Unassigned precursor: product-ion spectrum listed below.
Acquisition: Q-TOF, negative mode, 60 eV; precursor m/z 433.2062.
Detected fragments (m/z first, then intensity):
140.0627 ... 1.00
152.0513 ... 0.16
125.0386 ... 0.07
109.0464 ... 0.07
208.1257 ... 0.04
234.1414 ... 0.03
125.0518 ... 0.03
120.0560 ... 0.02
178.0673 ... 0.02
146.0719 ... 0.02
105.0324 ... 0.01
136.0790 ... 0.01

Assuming [M+HCOO]-, what neutral mass results? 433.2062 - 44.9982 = 388.2080 Da.
formula_candidates=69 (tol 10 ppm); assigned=C21H26F2N4O; error=+1.4 ppm; rdbe=10
Product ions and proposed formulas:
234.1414 C13H17FN3-, loss of C9H10FNO3
208.1257 C11H15FN3-, loss of C11H12FNO3
152.0513 C8H7FNO-, loss of C14H20FN3O2
140.0627 C6H7FN3-, loss of C16H20FNO3
109.0464 C7H6F-, loss of C15H21FN4O3
The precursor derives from N-[(1R)-1-[1-(6-ethyl-5-fluoropyrimidin-4-yl)piperidin-4-yl]ethyl]-4-fluoro-3-methylbenzamide (C21H26F2N4O), SMILES CCc1ncnc(N2CCC(C(C)NC(=O)c3ccc(F)c(C)c3)CC2)c1F.
